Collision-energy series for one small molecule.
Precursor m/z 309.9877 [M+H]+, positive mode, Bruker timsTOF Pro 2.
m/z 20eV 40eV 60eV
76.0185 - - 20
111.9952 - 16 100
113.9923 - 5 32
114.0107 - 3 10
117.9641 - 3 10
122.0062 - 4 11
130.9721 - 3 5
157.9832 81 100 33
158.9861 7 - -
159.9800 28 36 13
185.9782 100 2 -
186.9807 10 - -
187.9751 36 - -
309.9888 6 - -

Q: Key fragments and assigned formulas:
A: 157.9832 C6H5ClNS+; 122.0062 C6H4NS+; 114.0107 C5H5ClN+; 111.9952 C5H3ClN+; 76.0185 C5H2N+
Q: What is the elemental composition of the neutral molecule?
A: C12H8ClN3OS2
Q: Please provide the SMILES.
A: Clc1cccnc1SCc1nc(-c2cccs2)no1
